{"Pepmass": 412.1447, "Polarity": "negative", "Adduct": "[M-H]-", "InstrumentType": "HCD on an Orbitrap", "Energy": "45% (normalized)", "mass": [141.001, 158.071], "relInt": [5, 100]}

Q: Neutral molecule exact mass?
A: 413.1522
Q: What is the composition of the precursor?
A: C20H22N5O3S-
Q: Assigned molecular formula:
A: C20H23N5O3S
Q: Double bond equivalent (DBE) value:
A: 12
Q: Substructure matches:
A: amide, sulfonamide, benzene ring, pyridine, pyrazole
Q: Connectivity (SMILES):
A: Cc1cc(-c2cccnc2)nn1CCNC(=O)c1ccc(S(=O)(=O)N(C)C)cc1
